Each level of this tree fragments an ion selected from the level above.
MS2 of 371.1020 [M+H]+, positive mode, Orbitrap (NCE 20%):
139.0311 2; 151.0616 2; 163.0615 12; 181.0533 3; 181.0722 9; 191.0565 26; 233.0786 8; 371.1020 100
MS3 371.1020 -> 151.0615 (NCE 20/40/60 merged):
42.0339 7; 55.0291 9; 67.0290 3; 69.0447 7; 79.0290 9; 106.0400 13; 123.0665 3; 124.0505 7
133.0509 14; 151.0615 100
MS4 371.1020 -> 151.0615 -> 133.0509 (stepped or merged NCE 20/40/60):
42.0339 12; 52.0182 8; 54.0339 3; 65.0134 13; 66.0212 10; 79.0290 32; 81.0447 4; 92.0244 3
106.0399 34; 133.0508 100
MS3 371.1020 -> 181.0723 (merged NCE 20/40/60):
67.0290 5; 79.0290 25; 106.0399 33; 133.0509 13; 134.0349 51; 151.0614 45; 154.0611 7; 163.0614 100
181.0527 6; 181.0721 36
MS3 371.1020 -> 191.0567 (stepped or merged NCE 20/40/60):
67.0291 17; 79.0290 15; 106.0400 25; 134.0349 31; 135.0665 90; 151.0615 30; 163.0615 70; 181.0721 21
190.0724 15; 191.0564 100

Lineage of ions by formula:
C17H16ClN6O2+ -(C11H9ClN2O)-> C6H7N4O+ -(H2O)-> C6H5N4+
What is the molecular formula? C17H15ClN6O2. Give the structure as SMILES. Cn1cnc2ncn(Cc3nc(CCc4ccc(Cl)cc4)no3)c(=O)c21.
